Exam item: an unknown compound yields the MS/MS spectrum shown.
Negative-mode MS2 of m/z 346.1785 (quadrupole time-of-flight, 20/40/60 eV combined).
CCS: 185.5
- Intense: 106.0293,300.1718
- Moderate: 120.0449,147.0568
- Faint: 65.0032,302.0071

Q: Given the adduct [M+HCOO]-, what is the neutral mass? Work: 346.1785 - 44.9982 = 301.1803 Da.
Of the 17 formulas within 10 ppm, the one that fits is C17H23N3O2 (+4.2 ppm, RDBE 8).
Given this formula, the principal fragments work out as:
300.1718 C17H22N3O2-, loss of formic acid from the adduct (CH2O2)
147.0568 C8H7N2O-, loss of C10H17NO3
Which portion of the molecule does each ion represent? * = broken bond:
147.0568 *c1cc(C)nc2onc(C)c12
Structure: n1c(C)cc(C(=O)NC2CCCCCCC2)c2c(C)noc12 (C17H23N3O2).
